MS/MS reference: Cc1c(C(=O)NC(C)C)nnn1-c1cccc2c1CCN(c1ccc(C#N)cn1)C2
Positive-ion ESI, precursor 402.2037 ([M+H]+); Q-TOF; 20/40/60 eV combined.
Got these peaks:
132.056, 32 = C7H6N3+ / 143.075, 33 / 144.081, 72 / 158.096, 64 / 168.080, 30 / 170.095, 100 / 184.078, 58 / 196.077, 27 / 201.103, 33 / 315.125, 38 / 332.156, 43 / 402.205, 60 = C22H24N7O+
Ion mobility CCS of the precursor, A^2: 208.6
